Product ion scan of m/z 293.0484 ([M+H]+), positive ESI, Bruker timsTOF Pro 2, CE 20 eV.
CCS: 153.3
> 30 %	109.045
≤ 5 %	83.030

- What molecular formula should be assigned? C10H8F4N4S
- Annotate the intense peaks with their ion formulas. 109.045 C7H6F+
- Which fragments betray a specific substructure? 109.045 = fluorobenzyl
- Note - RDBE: 7
- Best-matching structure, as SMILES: n1(CC(F)(F)F)nnnc1SCc1cccc(F)c1
